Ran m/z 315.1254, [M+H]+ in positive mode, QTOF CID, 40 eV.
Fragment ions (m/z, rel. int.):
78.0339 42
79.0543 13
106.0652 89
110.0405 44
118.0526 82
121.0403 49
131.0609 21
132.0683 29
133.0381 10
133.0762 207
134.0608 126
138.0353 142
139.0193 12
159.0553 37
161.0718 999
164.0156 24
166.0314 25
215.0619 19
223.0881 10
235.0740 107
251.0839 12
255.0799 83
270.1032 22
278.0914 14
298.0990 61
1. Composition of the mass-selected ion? C16H16FN4O2+
2. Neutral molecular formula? C16H15FN4O2
3. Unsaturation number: 11
4. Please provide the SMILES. NC(=O)c1ccc(F)c(NC(=O)c2ccc(NC3CC3)nc2)c1
